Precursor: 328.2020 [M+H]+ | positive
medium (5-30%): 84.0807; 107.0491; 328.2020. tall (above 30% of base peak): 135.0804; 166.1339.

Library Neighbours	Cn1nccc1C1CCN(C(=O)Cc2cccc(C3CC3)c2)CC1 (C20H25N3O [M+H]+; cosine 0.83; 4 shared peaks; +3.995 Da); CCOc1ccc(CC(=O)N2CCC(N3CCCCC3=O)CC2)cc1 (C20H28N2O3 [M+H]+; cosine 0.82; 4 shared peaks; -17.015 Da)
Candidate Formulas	C19H25N3O2 (+0.1 ppm), C9H23F2N9O2 (+1.4 ppm), C14H28F3N3S (-2.7 ppm), C14H26ClN7 (+2.8 ppm), C17H30NO3P (-4.9 ppm); 14 CHNOPSFCl formulas within 5 ppm
Formula	C19H25N3O2
Fragments	166.1339 C9H16N3+, 135.0804 C9H11O+, 107.0491 C7H7O+, 84.0807 C5H10N+
Diagnostic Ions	107.0491 = hydroxybenzyl; 84.0807 = tetrahydropyridinium (piperidine type)
Groups	amide, benzene ring, piperidine, pyrazole
Smiles	c1(OCC)ccc(CC(=O)N2CCC(c3ccnn3C)CC2)cc1
Instrument	Orbitrap ID-X
Collision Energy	NCE 30%
